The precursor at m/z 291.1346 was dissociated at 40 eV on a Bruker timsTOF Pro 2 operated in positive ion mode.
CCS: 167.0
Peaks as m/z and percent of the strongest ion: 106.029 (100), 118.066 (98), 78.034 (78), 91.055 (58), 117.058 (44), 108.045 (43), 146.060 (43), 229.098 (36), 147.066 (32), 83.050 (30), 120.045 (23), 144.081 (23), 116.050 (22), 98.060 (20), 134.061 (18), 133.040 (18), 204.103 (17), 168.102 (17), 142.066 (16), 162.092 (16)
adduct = [M+H]+
formula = C15H18N2O4
smiles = O=C(O)c1cc(C(=O)N(CC2CCOC2)C2CC2)ccn1
name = 4-{cyclopropyl[(oxolan-3-yl)methyl]carbamoyl}pyridine-2-carboxylic acid
